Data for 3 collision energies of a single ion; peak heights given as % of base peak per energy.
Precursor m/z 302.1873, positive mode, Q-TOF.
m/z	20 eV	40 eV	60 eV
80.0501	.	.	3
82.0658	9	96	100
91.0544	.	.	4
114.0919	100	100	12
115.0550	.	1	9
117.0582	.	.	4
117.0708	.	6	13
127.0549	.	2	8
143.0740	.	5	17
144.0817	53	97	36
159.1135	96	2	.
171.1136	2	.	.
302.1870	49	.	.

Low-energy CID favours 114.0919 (C6H12NO+), whereas high-energy CID favours 82.0658 (C5H8N+).
{"adduct": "[M+H]+", "fragments": "159.1135 C7H15N2O2+, 144.0817 C10H10N+, 143.0740 C10H9N+, 114.0919 C6H12NO+, 82.0658 C5H8N+", "formula": "C17H23N3O2", "smiles": "CN1CC(OC)CC1C(=O)NCCc1cc2ccccc2[nH]1"}
